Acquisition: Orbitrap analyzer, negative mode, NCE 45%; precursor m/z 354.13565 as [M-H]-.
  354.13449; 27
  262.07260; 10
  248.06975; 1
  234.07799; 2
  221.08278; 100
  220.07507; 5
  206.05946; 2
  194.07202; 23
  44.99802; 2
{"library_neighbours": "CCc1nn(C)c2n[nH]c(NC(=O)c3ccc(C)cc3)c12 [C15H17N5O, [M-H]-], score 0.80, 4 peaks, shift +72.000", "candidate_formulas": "C21H17N5O (-1.1 ppm), C14H23F2NO7 (-3.8 ppm), C9H20F2N9O2P (-4.6 ppm); 28 CHNOPSFCl formulas within 5 ppm", "formula": "C21H17N5O", "neutral_losses": "C7H8 (toluene) to 262.07260", "groups": "urea; benzene ring; pyridine; pyrazole", "smiles": "C1(=O)Nc2cc3[nH]nc(-c4ccncc4)c3cc2CN1Cc1ccccc1"}
